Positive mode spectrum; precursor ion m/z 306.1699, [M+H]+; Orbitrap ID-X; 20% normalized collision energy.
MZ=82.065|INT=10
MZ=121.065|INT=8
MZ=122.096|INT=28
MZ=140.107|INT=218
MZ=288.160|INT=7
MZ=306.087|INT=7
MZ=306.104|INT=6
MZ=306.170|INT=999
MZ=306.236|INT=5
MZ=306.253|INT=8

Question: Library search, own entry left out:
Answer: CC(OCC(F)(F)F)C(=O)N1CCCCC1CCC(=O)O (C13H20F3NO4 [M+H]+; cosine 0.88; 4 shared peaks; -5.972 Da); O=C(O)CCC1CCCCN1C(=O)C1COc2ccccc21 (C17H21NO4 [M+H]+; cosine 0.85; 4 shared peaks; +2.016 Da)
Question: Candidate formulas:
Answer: C17H23NO4 (-0.3 ppm), C11H24N5O3P (+3.1 ppm), C12H23F4NO3 (+4.0 ppm), C18H24FNS (+4.2 ppm); 11 CHNOPSFCl formulas within 5 ppm
Question: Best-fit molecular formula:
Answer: C17H23NO4
Question: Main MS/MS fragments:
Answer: 140.107 C8H14NO+
Question: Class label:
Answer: Alkaloids and derivatives / Tropane alkaloids
Question: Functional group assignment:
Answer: ester; alcohol; tertiary amine; benzene ring; piperidine; pyrrolidine
Question: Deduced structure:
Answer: CN1C2CC(OC(=O)C(CO)c3ccccc3)CC1C(O)C2
Question: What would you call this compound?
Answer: anisodamine
Question: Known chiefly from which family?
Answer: Solanaceae
